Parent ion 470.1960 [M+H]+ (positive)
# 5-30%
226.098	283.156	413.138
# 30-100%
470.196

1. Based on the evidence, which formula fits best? C24H28ClN5O3
2. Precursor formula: C24H29ClN5O3+
3. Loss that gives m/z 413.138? C3H7N
4. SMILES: COc1cc(OC)c(NC(=O)Nc2ccc3nc(N4CCN(C)CC4)cc(C)c3c2)cc1Cl
5. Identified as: 1-(5-chloro-2,4-dimethoxyphenyl)-3-[4-methyl-2-(4-methylpiperazin-1-yl)quinolin-6-yl]urea
6. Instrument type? Orbitrap ID-X
7. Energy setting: 20% (normalized)
